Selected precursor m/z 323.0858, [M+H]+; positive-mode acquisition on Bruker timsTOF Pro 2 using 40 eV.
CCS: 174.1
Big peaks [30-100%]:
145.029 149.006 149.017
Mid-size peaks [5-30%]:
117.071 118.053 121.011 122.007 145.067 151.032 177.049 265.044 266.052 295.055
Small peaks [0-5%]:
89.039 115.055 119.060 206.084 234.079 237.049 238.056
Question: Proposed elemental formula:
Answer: C18H14N2O2S
Question: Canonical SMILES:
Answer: CCOc1ccccc1C=c1sc2nc3ccccc3n2c1=O
